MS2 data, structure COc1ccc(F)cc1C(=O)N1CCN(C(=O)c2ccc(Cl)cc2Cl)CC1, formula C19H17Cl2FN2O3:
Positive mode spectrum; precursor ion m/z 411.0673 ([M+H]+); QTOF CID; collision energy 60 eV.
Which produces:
74.0154 23
75.0233 39
77.0389 80
82.0216 28
95.0295 496
97.0452 155
108.9843 35
110.0168 354
125.0396 31
138.0118 190
144.9614 181
153.0354 999
172.9564 275
CCS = 195.7
